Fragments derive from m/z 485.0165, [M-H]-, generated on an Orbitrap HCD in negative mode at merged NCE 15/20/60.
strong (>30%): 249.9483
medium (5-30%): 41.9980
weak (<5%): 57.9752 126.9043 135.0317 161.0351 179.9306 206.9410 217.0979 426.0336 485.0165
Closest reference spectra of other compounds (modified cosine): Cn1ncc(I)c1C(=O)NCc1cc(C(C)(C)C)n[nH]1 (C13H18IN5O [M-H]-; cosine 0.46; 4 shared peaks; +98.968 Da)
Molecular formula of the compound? C17H19IN4O3S
Ion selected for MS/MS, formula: C17H18IN4O3S-
Are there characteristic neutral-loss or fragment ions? 41.9980 = cyanate
Double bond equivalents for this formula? 10
Any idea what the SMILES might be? CCCCOC(=O)c1ccc(NC(=S)NC(=O)c2c(I)cnn2C)cc1
